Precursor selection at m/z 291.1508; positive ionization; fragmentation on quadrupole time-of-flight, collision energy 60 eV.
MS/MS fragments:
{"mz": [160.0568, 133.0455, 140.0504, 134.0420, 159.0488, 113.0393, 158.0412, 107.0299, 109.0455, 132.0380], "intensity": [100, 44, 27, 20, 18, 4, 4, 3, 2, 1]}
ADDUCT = [M+H]+
FORMULA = C16H19FN2O2
GROUPS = alcohol; methoxy; tertiary amine; benzene ring; pyridine; pyrrolidine; aryl fluoride
SMILES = COC1CC(CO)N(Cc2cc(F)cc3cccnc23)C1
